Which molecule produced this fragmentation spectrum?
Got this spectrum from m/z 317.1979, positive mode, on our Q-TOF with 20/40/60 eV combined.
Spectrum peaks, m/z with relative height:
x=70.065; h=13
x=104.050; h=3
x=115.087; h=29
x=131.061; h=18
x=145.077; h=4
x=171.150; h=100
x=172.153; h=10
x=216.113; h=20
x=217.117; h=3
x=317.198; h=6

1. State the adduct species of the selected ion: [M+H]+
2. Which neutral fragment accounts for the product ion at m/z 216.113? C5H11NO
3. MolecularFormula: C17H24N4O2
4. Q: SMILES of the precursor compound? CC(C(=O)Nc1ccccc1C#N)N(C)CC(=O)NC(C)(C)C
